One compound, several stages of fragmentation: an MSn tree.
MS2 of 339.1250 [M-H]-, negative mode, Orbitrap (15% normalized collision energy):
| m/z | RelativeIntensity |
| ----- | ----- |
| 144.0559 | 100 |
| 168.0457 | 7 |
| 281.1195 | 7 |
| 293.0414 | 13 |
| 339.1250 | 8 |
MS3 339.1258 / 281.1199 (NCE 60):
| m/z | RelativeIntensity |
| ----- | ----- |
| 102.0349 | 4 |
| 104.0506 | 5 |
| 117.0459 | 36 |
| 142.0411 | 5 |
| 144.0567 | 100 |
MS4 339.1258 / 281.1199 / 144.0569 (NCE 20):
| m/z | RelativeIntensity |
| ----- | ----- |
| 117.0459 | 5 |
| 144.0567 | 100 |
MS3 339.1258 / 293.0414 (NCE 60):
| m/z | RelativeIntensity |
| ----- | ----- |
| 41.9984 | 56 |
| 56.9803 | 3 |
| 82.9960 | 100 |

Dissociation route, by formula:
C18H16FN4O2-, minus C2H2O2 gives C16H14FN4-, minus C8H8FN gives C8H6N3-
Best-fit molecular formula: C18H17FN4O2
Name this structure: 2-(4-fluorophenoxy)-N-{2-[4-(pyridin-4-yl)-1H-pyrazol-1-yl]ethyl}acetamide
Deduced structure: C(=O)(COc1ccc(F)cc1)NCCn1cc(-c2ccncc2)cn1
